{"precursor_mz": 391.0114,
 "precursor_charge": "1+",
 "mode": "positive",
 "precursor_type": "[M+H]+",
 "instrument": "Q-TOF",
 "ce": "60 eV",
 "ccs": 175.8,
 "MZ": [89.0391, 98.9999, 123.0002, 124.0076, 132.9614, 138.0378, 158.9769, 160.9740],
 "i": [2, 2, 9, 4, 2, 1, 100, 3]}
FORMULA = C15H16Cl2N2O2S2
SMILES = O=S(=O)(Cc1c(Cl)cccc1Cl)N1CCCCC1c1nccs1
NAME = 1-[(2,6-dichlorophenyl)methanesulfonyl]-2-(1,3-thiazol-2-yl)piperidine
